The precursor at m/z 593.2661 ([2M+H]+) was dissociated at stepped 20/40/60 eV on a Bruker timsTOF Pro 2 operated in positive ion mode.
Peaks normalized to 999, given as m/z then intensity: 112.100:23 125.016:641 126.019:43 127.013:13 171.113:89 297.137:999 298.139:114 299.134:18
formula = C15H21ClN2O2
fragments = 297.137 C15H22ClN2O2+, 171.113 C8H15N2O2+, 125.016 C7H6Cl+
diagnostic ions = 125.016 = chlorobenzyl
smiles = CC1CN(C(=O)COCc2ccccc2Cl)CC(C)N1
